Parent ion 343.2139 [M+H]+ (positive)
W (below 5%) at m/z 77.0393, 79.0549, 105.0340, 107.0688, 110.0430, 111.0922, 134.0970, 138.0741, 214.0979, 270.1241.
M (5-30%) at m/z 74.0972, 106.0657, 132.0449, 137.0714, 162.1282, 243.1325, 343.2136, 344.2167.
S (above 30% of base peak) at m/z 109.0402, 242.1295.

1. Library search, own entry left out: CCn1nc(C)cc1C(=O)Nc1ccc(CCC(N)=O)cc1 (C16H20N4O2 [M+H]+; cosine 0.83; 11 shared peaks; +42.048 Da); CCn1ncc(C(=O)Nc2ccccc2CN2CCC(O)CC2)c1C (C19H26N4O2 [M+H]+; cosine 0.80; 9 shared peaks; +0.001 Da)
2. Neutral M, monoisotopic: 342.2056
3. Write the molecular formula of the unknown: C19H26N4O2
4. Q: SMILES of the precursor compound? c1ccccc1C(NC(=O)c1cc(C)nn1CC)C(=O)N(CC)CC
5. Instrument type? Bruker timsTOF Pro 2
6. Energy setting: 20/40/60 eV combined
7. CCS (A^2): 191.8
